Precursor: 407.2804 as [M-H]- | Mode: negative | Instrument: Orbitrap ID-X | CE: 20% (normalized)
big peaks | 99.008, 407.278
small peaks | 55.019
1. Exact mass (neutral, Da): 408.2876
2. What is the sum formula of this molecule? C24H40O5
3. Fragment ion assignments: 99.008 C4H3O3-
4. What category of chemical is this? Diterpenoids
5. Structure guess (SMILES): C=C1CCC2C(C)(C)C(O)CCC2(C)C1CCC(C)CCOC(=O)CCC(=O)O
6. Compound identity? 4-((5-(6-Hydroxy-5,5,8a-trimethyl-2-methylenedecahydro-1-naphthalenyl)-3-methylpentyl)oxy)-4-oxobutanoic acid
